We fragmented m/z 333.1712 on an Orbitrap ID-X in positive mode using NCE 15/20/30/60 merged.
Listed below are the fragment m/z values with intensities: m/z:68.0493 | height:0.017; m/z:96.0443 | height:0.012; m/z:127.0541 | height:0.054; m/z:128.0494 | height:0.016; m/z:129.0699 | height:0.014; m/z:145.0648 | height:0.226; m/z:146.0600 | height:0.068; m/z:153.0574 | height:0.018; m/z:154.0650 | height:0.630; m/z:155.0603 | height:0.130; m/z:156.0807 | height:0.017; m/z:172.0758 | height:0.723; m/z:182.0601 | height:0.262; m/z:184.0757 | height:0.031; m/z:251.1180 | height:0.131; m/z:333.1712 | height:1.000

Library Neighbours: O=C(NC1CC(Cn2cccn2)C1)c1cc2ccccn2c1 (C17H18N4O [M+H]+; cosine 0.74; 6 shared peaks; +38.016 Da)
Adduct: [M+H]+
Candidate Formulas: C20H20N4O (+0.6 ppm), C8H23F2N8O2P (-3.1 ppm), C19H24O5 (+4.7 ppm); 23 CHNOPSFCl formulas within 5 ppm
Formula: C20H20N4O
Smiles: c1(C)cnn(C2CCN(C(=O)c3cncc(-c4ccccc4)c3)C2)c1
